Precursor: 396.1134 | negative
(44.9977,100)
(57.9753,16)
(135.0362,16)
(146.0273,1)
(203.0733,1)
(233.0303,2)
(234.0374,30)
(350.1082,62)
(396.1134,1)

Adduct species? [M+HCOO]-. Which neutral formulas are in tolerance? C18H23ClNO2P (-0.8 ppm), C14H20ClF2N3O3 (-2.6 ppm), C15H18FN5O2S (-3.8 ppm), C12H19ClF5N3O (+4.3 ppm), C16H24Cl2FNO2 (-4.6 ppm); 35 CHNOPSFCl formulas within 5 ppm. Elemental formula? C15H18FN5O2S. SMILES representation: COCCNC(=O)CSc1nnc2n1CCN2c1ccc(F)cc1. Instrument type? Orbitrap ID-X. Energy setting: merged NCE 15/20/60.
